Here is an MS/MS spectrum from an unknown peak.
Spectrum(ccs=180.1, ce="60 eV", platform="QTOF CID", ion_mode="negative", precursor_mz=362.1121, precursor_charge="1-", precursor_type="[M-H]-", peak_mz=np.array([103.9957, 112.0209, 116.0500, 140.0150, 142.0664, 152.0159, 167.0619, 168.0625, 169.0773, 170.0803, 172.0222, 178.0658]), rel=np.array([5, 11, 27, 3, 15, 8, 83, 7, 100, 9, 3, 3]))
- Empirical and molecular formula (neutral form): C18H16F3N3O2
- Tentative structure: O=C(Nc1ncccc1-c1ccccc1)C1CC(=O)N(CC(F)(F)F)C1
